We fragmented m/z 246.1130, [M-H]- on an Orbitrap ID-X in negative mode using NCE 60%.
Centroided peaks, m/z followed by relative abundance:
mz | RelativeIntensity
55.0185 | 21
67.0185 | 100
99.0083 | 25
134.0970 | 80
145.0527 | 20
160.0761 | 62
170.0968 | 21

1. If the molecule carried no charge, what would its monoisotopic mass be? 247.1208
2. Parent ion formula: C14H16NO3-
3. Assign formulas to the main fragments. 170.0968 C12H12N-; 160.0761 C10H10NO-; 145.0527 C9H7NO-; 134.0970 C9H12N-; 99.0083 C4H3O3-; 67.0185 C4H3O-; 55.0185 C3H3O-
4. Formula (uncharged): C14H17NO3
5. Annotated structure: Cc1cc(C)c(N2CC(C(=O)O)CC2=O)c(C)c1
